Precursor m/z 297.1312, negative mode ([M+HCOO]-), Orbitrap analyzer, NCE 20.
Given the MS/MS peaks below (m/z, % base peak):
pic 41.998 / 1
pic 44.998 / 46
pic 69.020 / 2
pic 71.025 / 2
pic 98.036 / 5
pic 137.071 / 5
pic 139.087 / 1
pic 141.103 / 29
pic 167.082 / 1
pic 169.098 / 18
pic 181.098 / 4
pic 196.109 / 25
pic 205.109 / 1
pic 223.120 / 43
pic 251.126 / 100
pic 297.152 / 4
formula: C10H16N6O2
smiles: N1CCN(C(=O)Cn2cnnn2)C(C(C)C)C1=O
